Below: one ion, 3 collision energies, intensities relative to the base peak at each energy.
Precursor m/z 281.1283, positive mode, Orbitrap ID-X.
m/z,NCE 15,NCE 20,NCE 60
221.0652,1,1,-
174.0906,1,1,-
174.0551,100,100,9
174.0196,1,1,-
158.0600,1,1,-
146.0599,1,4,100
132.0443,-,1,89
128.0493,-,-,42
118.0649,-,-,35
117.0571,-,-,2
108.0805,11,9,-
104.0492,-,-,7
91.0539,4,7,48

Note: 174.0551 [C10H8NO2+] is the top peak at low CE, replaced by 146.0599 [C9H8NO+] once the energy is high.
Q: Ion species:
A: [M+H]+
Q: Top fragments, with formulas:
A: 174.0551 C10H8NO2+, 146.0599 C9H8NO+, 128.0493 C9H6N+, 118.0649 C8H8N+, 108.0805 C7H10N+, 91.0539 C7H7+
Q: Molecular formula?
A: C17H16N2O2
Q: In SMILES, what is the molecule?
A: C(NC(C(=O)O)c1c[nH]c2ccccc12)c1ccccc1
